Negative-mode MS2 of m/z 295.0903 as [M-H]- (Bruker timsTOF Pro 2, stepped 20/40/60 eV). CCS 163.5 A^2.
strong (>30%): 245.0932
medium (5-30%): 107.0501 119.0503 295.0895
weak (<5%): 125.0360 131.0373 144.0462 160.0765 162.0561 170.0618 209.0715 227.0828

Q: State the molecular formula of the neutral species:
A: C14H14F2N2O3
Q: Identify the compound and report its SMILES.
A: Cc1cc(C(=O)NCCc2ccccc2OC(F)F)on1
